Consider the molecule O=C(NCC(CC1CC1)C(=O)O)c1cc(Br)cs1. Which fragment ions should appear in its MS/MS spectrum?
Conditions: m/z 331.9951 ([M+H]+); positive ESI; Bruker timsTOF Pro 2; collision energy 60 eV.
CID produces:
30-100%: [188.901 [C5H2BrOS+]]
5-30%: [160.906 [C4H2BrS+] 116.934 81.988 [C4H2S+] 79.055 [C6H7+] 81.071 [C6H9+]]
0-5%: [77.040 [C6H5+] 109.983 [C5H2OS+]]
CCS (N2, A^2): 166.4
